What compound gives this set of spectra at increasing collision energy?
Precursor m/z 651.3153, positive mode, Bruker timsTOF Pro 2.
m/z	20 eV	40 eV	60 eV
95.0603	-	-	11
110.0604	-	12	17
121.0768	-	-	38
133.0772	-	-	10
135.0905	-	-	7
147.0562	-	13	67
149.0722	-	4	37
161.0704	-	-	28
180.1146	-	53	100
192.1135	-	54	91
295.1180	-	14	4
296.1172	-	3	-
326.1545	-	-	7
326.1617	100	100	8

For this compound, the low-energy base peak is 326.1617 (C17H20N5O2+) and the high-energy base peak is 180.1146 (C9H14N3O+).
1. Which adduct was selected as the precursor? [2M+H]+
2. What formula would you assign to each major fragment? 326.1617 C17H20N5O2+; 295.1180 C16H15N4O2+; 192.1135 C10H14N3O+; 180.1146 C9H14N3O+; 161.0704 C9H9N2O+; 149.0722 C8H9N2O+; 147.0562 C8H7N2O+; 133.0772 C8H9N2+
3. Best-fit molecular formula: C17H19N5O2
4. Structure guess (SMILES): CN1C(=O)CC(CNc2nc3ccccc3o2)C1c1cnn(C)c1
5. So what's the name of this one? (4S,5R)-4-{[(1,3-benzoxazol-2-yl)amino]methyl}-1-methyl-5-(1-methyl-1H-pyrazol-4-yl)pyrrolidin-2-one
